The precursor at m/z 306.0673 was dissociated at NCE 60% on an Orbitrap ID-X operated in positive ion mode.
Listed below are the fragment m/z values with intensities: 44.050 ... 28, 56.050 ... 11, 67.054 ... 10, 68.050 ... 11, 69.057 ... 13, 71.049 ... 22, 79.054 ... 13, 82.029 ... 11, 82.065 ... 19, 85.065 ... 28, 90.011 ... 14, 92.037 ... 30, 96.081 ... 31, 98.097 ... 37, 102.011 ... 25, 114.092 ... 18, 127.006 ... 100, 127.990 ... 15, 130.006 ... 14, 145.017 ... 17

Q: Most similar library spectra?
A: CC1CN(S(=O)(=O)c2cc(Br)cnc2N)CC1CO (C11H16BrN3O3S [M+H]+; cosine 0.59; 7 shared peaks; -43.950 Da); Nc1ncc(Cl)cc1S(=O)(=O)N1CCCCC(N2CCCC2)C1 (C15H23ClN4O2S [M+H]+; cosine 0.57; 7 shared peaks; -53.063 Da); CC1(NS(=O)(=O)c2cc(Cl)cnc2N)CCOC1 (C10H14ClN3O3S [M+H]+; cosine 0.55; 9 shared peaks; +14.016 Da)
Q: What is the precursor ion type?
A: [M+H]+
Q: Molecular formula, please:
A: C11H16ClN3O3S
Q: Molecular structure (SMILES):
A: Nc1ncc(Cl)cc1S(=O)(=O)N1CCCC(O)CC1
